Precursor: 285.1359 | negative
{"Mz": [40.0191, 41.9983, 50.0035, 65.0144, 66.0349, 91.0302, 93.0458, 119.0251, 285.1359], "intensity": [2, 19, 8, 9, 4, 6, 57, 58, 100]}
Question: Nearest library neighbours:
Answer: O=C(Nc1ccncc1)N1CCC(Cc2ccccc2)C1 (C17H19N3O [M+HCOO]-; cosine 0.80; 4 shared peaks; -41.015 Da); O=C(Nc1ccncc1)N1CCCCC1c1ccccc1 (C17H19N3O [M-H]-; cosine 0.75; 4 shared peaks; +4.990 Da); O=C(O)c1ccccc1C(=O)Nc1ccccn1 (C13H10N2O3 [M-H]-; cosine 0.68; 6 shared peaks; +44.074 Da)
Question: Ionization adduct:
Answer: [M-H]-
Question: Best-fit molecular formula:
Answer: C15H18N4O2
Question: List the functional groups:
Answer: amide, pyridine, pyrazole
Question: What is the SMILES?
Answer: c1(C2CCOCC2)nn(C)cc1C(=O)Nc1ccncc1
Question: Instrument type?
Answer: Orbitrap ID-X, MSn scans merged into one pseudo-MS2
Question: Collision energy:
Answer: stepped or merged NCE 20/40/45/60
